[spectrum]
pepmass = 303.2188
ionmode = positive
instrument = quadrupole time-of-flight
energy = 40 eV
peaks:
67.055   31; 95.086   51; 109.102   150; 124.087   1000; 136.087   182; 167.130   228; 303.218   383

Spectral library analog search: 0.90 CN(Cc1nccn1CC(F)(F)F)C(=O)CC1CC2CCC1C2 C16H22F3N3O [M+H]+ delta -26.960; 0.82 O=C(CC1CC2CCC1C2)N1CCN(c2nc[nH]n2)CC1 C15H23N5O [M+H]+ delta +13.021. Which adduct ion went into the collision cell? [M+H]+. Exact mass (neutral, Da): 302.2107. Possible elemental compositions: C14H27FN4O2 (-0.9 ppm), C15H31N2O2P (-2.6 ppm), C17H26N4O (+2.9 ppm), C10H23FN10 (+8.0 ppm), C14H30N4OS (-8.3 ppm); 9 CHNOPSFCl formulas within 10 ppm. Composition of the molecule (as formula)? C17H26N4O. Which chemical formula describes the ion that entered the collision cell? C17H27N4O+. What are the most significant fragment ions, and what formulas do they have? 167.130 C8H15N4+; 136.087 C7H10N3+; 124.087 C6H10N3+; 109.102 C8H13+; 95.086 C7H11+. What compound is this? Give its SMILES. CN(Cc1nnc(C2CC2)n1C)C(=O)CC1CC2CCC1C2.
